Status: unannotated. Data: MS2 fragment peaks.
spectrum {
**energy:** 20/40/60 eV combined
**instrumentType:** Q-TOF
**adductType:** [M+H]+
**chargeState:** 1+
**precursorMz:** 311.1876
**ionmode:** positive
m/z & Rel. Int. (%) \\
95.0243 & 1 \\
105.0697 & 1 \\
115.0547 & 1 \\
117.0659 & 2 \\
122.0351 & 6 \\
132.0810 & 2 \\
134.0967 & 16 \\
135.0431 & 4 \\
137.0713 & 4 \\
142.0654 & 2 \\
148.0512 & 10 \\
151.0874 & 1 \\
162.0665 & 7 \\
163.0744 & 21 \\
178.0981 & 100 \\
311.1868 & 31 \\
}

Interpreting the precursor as [M+H]+ gives M = 311.1876 - 1.0073, i.e. 310.1803 Da.
Candidates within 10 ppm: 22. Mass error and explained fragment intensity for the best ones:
C15H23FN4O2 -0.6 ppm, 99%
C18H22N4O +3.1 ppm, 99%
C8H20F2N10O +4.4 ppm, 81%
C15H26N4OS -7.8 ppm, 98%
Tied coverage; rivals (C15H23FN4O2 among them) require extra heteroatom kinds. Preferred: C18H22N4O, +3.1 ppm, RDBE 10.
Fragment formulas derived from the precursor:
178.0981 C9H12N3O+, loss of C9H11N
163.0744 C8H9N3O+, loss of C10H14N
162.0665 C8H8N3O+, loss of C10H15N
148.0512 C7H6N3O+, loss of C11H17N
134.0967 C9H12N+, loss of C9H11N3O
Best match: c12ccccc1CCN(C(=O)Nc1cnc(C(C)(C)C)nc1)C2 [C18H22N4O]
